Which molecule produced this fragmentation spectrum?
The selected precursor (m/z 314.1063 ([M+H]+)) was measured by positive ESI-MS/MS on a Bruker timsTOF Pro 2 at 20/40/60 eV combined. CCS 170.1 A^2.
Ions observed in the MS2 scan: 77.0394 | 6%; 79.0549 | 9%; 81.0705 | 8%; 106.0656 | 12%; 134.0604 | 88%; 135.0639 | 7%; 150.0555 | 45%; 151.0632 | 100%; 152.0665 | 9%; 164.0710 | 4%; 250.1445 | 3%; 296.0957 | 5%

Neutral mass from [M+H]+: 314.1063 - 1.0073 = 313.0990 Da.
Got 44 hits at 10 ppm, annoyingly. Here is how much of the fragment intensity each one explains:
C14H19NO5S +2.0 ppm, 100%
C7H17ClFN9S -3.2 ppm, 97%
C12H16FN5O2S -5.9 ppm, 100%
C13H20N3O2PS -7.5 ppm, 97%
Result: C14H19NO5S (+2.0 ppm, RDBE 6). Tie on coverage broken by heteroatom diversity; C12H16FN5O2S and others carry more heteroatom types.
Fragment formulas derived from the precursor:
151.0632 C8H9NO2+, loss of C6H11O3S
150.0555 C8H8NO2+, loss of C6H12O3S
134.0604 C8H8NO+, loss of C6H12O4S
106.0656 C7H8N+, loss of C7H12O5S
81.0705 C6H9+, loss of C8H11NO5S
79.0549 C6H7+, loss of C8H13NO5S
77.0394 C6H5+, loss of C8H15NO5S; phenyl
Verdict: 4-[N-methyl(oxan-2-yl)methanesulfonamido]benzoic acid, formula C14H19NO5S, SMILES CN(c1ccc(C(=O)O)cc1)S(=O)(=O)CC1CCCCO1.
Similar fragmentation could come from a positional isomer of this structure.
